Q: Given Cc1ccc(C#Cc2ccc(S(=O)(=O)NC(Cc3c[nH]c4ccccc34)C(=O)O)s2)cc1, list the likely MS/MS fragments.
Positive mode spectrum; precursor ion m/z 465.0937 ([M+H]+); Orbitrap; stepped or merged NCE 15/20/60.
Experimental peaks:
{"mzs": [118.065, 130.065, 132.081, 142.065, 144.081, 146.060, 153.070, 157.076, 158.084, 159.092, 185.042, 188.071, 197.042, 203.082, 213.037, 419.089], "intensities": [25, 59, 32, 6, 12, 44, 44, 29, 37, 87, 8, 100, 20, 27, 16, 12]}
